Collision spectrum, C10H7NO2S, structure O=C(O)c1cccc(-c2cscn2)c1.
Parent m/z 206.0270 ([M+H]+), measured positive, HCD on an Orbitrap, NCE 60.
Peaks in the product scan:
over 30%:
91.054
5 to 30%:
89.038 [C7H5+] 134.018 135.026 160.021 [C9H6NS+]
up to 5%:
116.049 133.010 162.037 [C9H8NS+]
